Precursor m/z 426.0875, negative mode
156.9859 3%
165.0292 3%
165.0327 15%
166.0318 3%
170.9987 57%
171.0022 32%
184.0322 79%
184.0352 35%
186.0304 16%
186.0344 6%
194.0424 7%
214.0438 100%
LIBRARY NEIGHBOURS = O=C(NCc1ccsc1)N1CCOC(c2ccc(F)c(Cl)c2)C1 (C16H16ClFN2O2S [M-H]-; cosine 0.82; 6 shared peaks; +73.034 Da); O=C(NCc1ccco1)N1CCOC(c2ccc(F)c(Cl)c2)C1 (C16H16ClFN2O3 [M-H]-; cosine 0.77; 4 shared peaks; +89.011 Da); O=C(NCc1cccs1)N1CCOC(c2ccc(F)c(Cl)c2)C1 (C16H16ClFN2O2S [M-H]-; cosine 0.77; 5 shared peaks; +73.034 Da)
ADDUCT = [M+HCOO]-
NEUTRAL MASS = 381.0892
FORMULA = C17H17ClFN3O4
FRAGMENTS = 214.0438 C10H10ClFNO-, 171.0022 C8H5ClFO-, 165.0292 C7H5N2O3-, 156.9859 C7H3ClFO-
SMILES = o1c(CNC(=O)N2CCOC(c3ccc(F)c(Cl)c3)C2)ccc1C(N)=O
INSTRUMENT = Bruker timsTOF Pro 2
COLLISION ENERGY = 40 eV
CCS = 194.1
